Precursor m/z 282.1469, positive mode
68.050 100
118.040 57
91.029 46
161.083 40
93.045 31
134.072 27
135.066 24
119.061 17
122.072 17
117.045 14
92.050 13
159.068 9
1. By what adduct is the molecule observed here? [M+H]+
2. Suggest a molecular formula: C14H15N7
3. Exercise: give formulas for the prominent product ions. 161.083 C8H9N4+; 135.066 C6H7N4+; 134.072 C7H8N3+; 122.072 C6H8N3+; 119.061 C7H7N2+; 118.040 C6H4N3+; 93.045 C5H5N2+; 91.029 C5H3N2+
4. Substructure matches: nitrile, pyrimidine
5. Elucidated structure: Cc1cc(C#N)nc(N2CCn3c(nnc3C3CC3)C2)n1
6. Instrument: Bruker timsTOF Pro 2
7. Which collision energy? 60 eV
8. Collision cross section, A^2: 172.7
